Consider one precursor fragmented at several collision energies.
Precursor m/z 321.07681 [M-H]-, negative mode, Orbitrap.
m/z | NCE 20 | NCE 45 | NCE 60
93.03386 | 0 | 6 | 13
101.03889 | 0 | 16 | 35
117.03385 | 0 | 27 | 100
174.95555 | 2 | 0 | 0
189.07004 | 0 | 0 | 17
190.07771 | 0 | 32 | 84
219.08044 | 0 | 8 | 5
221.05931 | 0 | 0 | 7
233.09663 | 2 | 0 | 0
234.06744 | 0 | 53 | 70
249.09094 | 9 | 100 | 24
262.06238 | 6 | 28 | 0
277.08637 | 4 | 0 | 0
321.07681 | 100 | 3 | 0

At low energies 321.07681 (C19H13O5-) dominates the spectrum; 117.03385 (C8H5O-) does so at high energies.
From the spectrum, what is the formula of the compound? C19H14O5
Assigned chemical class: Organoheterocyclic compounds > Dihydrofurans
State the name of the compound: vulpinic acid
Output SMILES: COC(=O)C(=C1OC(=O)C(c2ccccc2)=C1O)c1ccccc1
Organism(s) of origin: Pulveroboletus ravenelii, Tylimanthus tenellus and 4 more
